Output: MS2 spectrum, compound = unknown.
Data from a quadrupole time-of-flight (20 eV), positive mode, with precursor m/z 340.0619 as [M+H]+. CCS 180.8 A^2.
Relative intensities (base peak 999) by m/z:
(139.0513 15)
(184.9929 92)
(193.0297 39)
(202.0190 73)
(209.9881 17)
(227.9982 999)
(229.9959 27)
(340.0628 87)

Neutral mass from [M+H]+: 340.0619 - 1.0073 = 339.0546 Da.
Accurate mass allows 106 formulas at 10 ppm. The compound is C15H15Cl2N3O2 (+1.4 ppm, 9 rings plus double bonds).
Fragment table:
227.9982 C10H8Cl2NO+, loss of C5H8N2O
202.0190 C9H10Cl2N+, loss of C6H6N2O2
184.9929 C9H7Cl2+, loss of C6H9N3O2
Product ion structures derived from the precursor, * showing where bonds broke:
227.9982 *C(=O)N1CCc2c(ccc(Cl)c2Cl)C1
202.0190 *N1CCc2c(ccc(Cl)c2Cl)C1
184.9929 *CCc1c(C*)ccc(Cl)c1Cl
Final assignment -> 5,6-dichloro-N-(3,5-dimethyl-1,2-oxazol-4-yl)-1,2,3,4-tetrahydroisoquinoline-2-carboxamide, C15H15Cl2N3O2, Cc1noc(C)c1NC(=O)N1CCc2c(ccc(Cl)c2Cl)C1
